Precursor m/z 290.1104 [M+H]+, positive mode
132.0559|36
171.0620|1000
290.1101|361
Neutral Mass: 289.1027
Formula: C15H13F2N3O
Fragments: 171.0620 C9H9F2O+, 132.0559 C7H6N3+
Smiles: N#Cc1ccnc(NCc2cccc(OCC(F)F)c2)c1
Instrument: Bruker timsTOF Pro 2
Collision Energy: 20 eV
Ccs: 165.1
